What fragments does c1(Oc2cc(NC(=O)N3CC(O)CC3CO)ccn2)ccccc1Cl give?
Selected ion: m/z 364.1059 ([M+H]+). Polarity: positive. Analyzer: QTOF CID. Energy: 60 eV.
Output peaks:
Intense, 30-100%: 247.0277 [C12H8ClN2O2+], 211.0511 [C12H7N2O2+], 119.0246 [C6H3N2O+] | Moderate, 5-30%: 221.0486 [C11H10ClN2O+], 185.0710 [C11H9N2O+], 184.0637, 183.0552 [C11H7N2O+], 138.0108, 137.0351 [C6H5N2O2+], 110.9998 [C6H4Cl+], 93.0449 [C5H5N2+], 91.0292 [C5H3N2+], 82.0289 [C4H4NO+], 76.0184 [C5H2N+] | Faint, 0-5%: 141.0583 [C10H7N+]
